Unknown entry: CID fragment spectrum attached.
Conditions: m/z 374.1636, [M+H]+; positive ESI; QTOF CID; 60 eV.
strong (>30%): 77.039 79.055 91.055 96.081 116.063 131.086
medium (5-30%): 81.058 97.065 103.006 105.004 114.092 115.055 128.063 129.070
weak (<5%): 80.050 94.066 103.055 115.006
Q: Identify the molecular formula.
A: C20H24ClN3O2
Q: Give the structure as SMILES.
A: O=C(Cc1cccc(C2CC2)c1)NC1CC(Cn2cc(Cl)cn2)CC1O
